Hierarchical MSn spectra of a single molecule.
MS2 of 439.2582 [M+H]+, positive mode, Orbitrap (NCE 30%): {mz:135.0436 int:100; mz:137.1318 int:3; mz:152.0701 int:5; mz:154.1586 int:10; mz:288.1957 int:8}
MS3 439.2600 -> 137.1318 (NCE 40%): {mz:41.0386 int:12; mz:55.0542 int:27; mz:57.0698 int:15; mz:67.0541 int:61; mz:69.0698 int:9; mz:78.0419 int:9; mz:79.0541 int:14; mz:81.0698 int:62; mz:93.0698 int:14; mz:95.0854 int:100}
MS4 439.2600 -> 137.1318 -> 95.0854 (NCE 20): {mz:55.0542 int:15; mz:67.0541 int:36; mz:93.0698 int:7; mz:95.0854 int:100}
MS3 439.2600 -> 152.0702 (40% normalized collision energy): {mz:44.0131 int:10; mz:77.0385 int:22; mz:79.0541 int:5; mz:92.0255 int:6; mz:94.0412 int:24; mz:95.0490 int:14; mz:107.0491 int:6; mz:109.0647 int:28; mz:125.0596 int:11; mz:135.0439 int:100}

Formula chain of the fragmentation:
C26H35N2O4+ -(C16H18N2O4)-> C10H17+ -(C3H6)-> C7H11+
C26H35N2O4+ -(C18H25NO2)-> C8H10NO2+
FORMULA: C26H34N2O4
SMILES: COc1ccc(C(=O)NCC2(C)CC(NC(=O)c3ccc(OC)cc3)CC(C)(C)C2)cc1
